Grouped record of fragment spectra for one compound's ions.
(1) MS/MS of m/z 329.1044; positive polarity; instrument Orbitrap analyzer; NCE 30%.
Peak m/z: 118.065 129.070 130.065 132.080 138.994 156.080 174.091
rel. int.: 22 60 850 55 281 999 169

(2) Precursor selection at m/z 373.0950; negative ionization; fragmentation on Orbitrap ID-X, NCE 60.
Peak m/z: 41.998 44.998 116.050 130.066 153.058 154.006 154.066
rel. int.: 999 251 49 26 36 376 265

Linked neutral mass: 328.0971 from 329.1044 as [M+H]+; 328.0968 from 373.0950 as [M+HCOO]-
- Molecular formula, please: C18H17ClN2O2
- Exercise: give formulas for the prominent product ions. from the [M+HCOO]- precursor, 154.066 C11H8N-; 154.006 C7H5ClNO-; 153.058 C11H7N-; 116.050 C8H6N-; 41.998 CNO-
- Resolved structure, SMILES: c1ccc2c(CC(CO)NC(=O)c3ccc(Cl)cc3)c[nH]c2c1
